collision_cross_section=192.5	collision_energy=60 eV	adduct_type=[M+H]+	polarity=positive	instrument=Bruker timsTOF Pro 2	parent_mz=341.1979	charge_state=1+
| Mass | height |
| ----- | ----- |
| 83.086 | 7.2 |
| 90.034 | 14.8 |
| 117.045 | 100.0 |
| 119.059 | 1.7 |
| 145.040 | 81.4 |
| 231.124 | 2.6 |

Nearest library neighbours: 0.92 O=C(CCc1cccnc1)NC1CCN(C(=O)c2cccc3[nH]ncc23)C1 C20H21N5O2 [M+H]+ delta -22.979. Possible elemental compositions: C19H24N4O2 (+2.1 ppm), C14H24F4N4O (+5.9 ppm), C18H28O6 (+6.0 ppm), C15H20N10 (+9.9 ppm); 39 CHNOPSFCl formulas within 10 ppm. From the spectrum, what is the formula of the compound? C19H24N4O2. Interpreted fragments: 145.040 C8H5N2O+, 117.045 C7H5N2+, 90.034 C6H4N+, 83.086 C6H11+. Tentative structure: O=C(c1ccc2[nH]cnc2c1)N1CCN(C(=O)C2CCCCC2)CC1.
